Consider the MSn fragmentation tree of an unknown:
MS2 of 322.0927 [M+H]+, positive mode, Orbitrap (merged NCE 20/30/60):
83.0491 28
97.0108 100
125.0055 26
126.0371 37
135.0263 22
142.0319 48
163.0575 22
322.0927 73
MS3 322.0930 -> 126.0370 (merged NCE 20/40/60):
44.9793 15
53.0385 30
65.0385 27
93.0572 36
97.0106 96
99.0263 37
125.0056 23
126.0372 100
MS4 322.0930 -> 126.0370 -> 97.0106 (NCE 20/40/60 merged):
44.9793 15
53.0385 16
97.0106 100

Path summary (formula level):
C16H20NO2S2+ -(C10H12O2S)-> C6H8NS+ -(CH3N)-> C5H5S+
Question: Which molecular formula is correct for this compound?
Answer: C16H19NO2S2
Question: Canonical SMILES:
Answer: O=C(Cc1cccs1)NCC1(c2cccs2)CCOCC1
